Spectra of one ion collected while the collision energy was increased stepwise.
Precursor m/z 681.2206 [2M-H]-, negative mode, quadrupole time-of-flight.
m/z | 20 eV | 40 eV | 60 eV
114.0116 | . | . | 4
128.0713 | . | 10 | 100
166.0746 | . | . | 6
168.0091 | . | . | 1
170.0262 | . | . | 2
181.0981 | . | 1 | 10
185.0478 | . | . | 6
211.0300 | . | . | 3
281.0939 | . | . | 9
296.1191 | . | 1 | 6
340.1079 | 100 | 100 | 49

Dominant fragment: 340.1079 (C15H19ClN3O4-) at low energy, 128.0713 (C6H10NO2-) at high energy.
Q: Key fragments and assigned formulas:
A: 340.1079 C15H19ClN3O4-, 181.0981 C9H13N2O2-, 128.0713 C6H10NO2-
Q: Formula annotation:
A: C15H20ClN3O4
Q: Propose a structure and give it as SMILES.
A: CN(CC(=O)N1CCC(C(=O)O)CC1)C(=O)c1cc(Cl)cn1C
